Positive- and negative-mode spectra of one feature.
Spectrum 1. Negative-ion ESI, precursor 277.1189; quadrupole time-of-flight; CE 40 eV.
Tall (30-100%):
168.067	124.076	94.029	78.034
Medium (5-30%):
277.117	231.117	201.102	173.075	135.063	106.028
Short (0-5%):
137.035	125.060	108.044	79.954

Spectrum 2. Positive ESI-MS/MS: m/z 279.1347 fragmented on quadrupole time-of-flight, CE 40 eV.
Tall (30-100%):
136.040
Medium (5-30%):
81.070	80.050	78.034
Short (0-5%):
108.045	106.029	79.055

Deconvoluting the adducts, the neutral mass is 278.1262 from 277.1189 as [M-H]-; 278.1274 from 279.1347 as [M+H]+.
{"formula": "C14H18N2O4", "fragments": "from the [M-H]- precursor, 168.067 C8H10NO3-; 124.076 C7H10NO-; 106.028 C6H4NO-; 94.029 C5H4NO-; 78.034 C5H4N-", "name": "4-(2-methoxypyridine-3-amido)cyclohexane-1-carboxylic acid", "smiles": "COc1ncccc1C(=O)NC1CCC(C(=O)O)CC1"}
